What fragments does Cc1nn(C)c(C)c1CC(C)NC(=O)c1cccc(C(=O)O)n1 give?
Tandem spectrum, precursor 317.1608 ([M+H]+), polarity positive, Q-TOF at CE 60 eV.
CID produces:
94.0659	569
95.0734	309
109.0770	599
111.0922	240
123.0924	999
135.0924	298
136.0999	318
151.1236	569
CCS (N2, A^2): 166.2
